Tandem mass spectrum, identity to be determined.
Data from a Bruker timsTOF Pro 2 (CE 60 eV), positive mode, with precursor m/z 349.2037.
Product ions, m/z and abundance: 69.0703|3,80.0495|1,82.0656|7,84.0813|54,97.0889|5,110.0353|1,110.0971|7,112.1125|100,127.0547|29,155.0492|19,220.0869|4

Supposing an [M+H]+ ion, M works out to 349.2037 - 1.0073 = 348.1964 Da.
Mass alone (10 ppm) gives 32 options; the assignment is C21H24N4O, error +4.1 ppm, RDBE 12.
Sub-formulas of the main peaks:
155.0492 C11H7O+, loss of C10H18N4
127.0547 C10H7+, loss of C11H18N4O
112.1125 C7H14N+, loss of C14H11N3O
110.0971 C7H12N+, loss of C14H13N3O
97.0889 C6H11N+, loss of C15H14N3O
84.0813 C5H10N+, loss of C16H15N3O; tetrahydropyridinium (piperidine type)
82.0656 C5H8N+, loss of C16H17N3O
Putative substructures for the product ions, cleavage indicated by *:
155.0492 *C(=O)c1ccc2ccccc2c1
127.0547 *c1ccc2ccccc2c1
112.1125 *C1CCN(CC)CC1
110.0971 *C1CCN(CC)CC1
Spectrum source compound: CCN1CCC(n2nccc2NC(=O)c2ccc3ccccc3c2)CC1, C21H24N4O.
